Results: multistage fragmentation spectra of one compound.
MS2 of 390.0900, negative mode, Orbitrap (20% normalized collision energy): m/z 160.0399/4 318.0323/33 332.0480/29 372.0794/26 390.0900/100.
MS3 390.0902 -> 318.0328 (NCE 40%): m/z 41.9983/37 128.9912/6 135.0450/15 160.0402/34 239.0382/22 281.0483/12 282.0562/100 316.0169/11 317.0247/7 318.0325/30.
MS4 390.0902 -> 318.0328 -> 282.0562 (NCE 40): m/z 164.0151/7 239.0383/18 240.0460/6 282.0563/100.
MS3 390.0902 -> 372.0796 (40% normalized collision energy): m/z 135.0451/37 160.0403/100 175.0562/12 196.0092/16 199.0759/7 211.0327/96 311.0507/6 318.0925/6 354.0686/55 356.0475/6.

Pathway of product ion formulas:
C20H18ClFNO4- -(CH9FO2)-> C19H9ClNO2- -(ClH)-> C19H8NO2-
C20H18ClFNO4- -(H2O)-> C20H16ClFNO3-
1. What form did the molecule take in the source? [M-H]-
2. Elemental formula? C20H19ClFNO4
3. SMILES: CC(=O)c1ccc2c(c1)C(NC(=O)c1ccc(F)c(Cl)c1)C(O)C(C)(C)O2
4. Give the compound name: Tonabersat
